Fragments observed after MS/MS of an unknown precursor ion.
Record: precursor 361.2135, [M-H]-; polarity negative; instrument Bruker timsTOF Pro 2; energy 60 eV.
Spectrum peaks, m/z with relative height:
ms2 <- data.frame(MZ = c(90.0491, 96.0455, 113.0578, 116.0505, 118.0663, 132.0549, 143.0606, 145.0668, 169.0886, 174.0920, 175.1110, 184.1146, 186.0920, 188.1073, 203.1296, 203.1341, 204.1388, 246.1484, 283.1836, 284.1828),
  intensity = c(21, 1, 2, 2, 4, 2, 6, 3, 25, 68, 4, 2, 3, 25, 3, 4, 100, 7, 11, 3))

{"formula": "C20H30N2O4", "smiles": "CC1CN(Cc2ccc(C(=O)NC(C)(C)CCC(=O)O)cc2)CC(C)O1"}
